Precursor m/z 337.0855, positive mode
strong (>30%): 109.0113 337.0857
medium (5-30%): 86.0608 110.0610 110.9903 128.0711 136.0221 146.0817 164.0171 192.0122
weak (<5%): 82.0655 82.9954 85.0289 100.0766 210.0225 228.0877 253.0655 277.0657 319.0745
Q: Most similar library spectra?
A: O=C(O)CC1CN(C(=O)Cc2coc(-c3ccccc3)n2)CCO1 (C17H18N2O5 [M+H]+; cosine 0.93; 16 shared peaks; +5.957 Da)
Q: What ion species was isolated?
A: [M+H]+
Q: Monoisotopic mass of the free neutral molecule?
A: 336.0780
Q: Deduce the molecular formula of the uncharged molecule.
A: C15H16N2O5S
Q: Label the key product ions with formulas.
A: 192.0122 C9H6NO2S+, 164.0171 C8H6NOS+, 146.0817 C6H12NO3+, 136.0221 C7H6NS+, 128.0711 C6H10NO2+, 110.0610 C6H8NO+, 86.0608 C4H8NO+
Q: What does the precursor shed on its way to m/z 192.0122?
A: C6H11NO3
Q: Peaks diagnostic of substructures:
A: 100.0766 = methylene-morpholinium
Q: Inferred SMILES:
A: O=C(O)CC1CN(C(=O)Cc2coc(-c3cccs3)n2)CCO1
Q: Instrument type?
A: Bruker timsTOF Pro 2
Q: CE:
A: 20/40/60 eV combined
Q: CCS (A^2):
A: 175.6
